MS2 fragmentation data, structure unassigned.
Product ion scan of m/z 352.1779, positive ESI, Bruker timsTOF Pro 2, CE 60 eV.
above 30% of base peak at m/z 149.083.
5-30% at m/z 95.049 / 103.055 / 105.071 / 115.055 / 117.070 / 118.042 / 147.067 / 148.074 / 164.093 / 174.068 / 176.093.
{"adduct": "[M+H]+", "formula": "C19H21N5O2", "groups": "aniline nitrogen; benzene ring; pyrrolidine", "smiles": "CCc1nnc2ccc(N3CCCC3c3ccc4c(c3)OCCO4)nn12"}
